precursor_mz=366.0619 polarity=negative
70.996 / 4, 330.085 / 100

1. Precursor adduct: [M+Cl]-
2. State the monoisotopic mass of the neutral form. 331.0925
3. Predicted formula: C15H17N5S2
4. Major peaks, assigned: 330.085 C15H16N5S2-
5. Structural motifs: thiophene, pyrimidine
6. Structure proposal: Cc1nnsc1CNc1ncnc2sc3c(c12)CCC(C)C3
7. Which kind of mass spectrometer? Orbitrap ID-X
8. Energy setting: 20% (normalized)
